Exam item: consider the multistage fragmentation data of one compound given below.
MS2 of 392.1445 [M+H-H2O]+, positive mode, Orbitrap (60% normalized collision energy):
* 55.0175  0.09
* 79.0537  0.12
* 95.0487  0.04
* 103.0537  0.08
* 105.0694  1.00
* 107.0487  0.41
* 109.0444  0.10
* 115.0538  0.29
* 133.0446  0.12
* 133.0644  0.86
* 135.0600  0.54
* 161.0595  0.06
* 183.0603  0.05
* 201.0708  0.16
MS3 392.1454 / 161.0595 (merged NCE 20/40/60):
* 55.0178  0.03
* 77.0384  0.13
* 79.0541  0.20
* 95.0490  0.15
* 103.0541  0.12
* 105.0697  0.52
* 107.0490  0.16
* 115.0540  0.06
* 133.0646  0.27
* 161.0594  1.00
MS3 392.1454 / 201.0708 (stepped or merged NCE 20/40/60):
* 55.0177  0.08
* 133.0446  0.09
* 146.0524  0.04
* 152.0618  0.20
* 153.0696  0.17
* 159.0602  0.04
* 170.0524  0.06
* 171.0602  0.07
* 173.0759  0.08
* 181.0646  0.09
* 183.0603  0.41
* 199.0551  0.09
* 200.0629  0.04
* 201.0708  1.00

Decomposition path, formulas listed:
C24H20F2NO2+, minus C14H11F2N gives C10H9O2+
C24H20F2NO2+, minus C11H10FNO gives C13H10FO+
Molecular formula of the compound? C24H21F2NO3
Class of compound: Beta lactams
Enter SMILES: O=C1C(CCC(O)c2ccc(F)cc2)C(c2ccc(O)cc2)N1c1ccc(F)cc1
What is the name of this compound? Ezetimibe
